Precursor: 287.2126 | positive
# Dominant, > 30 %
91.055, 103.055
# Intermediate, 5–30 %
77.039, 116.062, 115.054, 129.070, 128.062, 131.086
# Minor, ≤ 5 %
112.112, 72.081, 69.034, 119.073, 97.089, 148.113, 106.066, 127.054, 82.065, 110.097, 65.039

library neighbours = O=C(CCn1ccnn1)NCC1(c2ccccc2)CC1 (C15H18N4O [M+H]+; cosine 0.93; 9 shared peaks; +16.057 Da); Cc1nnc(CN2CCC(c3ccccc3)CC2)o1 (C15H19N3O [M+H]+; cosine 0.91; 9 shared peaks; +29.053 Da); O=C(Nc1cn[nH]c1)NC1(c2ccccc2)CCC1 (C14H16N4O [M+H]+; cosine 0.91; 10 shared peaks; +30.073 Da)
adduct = [M+H]+
candidate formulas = C15H27FN2O2 (-1.2 ppm), C18H26N2O (+2.8 ppm), C16H31O2P (-2.9 ppm), C13H26F4N2 (+7.4 ppm), C11H23FN8 (+8.2 ppm); 8 CHNOPSFCl formulas within 10 ppm
formula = C18H26N2O
precursor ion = C18H27N2O+
groups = amide, tertiary amine, benzene ring, pyrrolidine
smiles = CCC1C(C(=O)NCC2(c3ccccc3)CC2)CCN1C
instrument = Bruker timsTOF Pro 2
collision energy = 60 eV
ccs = 171.7
